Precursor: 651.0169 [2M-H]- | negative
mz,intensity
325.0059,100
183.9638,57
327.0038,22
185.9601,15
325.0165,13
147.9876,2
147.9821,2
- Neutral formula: C13H11ClN2O4S
- Structure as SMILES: c1(-c2cc(C(=O)N3CCC(C(=O)O)C3)no2)ccc(Cl)s1
- Which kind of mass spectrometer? Bruker timsTOF Pro 2
- Collision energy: stepped 20/40/60 eV
- Collision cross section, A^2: 234.9
